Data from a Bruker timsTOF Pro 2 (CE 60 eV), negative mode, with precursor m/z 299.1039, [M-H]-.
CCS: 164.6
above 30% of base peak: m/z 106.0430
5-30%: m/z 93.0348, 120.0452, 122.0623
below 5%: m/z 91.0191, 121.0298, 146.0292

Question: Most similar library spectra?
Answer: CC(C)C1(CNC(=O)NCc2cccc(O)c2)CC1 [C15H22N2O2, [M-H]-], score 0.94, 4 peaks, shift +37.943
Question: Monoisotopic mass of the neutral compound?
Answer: 300.1110
Question: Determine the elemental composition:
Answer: C16H16N2O4
Question: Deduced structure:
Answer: c12cc(CNC(=O)NCc3cccc(O)c3)ccc1OCO2
